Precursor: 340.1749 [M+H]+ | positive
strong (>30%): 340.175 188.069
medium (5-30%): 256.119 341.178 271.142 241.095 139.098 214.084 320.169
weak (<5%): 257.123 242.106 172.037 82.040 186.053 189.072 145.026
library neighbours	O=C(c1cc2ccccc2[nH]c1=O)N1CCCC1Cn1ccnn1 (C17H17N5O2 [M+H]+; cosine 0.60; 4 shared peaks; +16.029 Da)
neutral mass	339.1671
formula	C16H20F3N5
rdbe	8
name	2,6-dimethyl-1-[(1H-1,2,4-triazol-3-yl)methyl]-4-[4-(trifluoromethyl)phenyl]piperazine
smiles	CC1CN(c2ccc(C(F)(F)F)cc2)CC(C)N1Cc1nc[nH]n1
instrument	Bruker timsTOF Pro 2
collision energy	stepped 20/40/60 eV
ccs	181.5
